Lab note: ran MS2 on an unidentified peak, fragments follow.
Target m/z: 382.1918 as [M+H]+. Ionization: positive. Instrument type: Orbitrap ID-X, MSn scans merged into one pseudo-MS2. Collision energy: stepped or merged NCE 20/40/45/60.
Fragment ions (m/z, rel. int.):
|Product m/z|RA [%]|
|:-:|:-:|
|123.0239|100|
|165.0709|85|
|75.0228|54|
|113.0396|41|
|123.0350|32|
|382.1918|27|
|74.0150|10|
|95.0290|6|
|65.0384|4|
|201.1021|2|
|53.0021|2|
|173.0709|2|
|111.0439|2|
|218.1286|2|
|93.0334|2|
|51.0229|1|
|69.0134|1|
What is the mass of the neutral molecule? 381.1853. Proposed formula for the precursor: C22H25FN3O2+. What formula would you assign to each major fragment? 165.0709 C10H10FO+, 123.0239 C7H4FO+, 95.0290 C6H4F+, 75.0228 C6H3+, 65.0384 C5H5+. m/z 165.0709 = C10H10FO+. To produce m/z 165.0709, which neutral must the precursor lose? C12H15N3O. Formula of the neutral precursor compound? C22H24FN3O2. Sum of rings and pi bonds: 12. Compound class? Organooxygen compounds / Carbonyl compounds. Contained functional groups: ketone, tertiary amine, benzene ring, piperidine, imidazole, aryl fluoride. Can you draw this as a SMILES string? O=C(CCCN1CCC(n2c(=O)[nH]c3ccccc32)CC1)c1ccc(F)cc1. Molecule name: Benperidol.
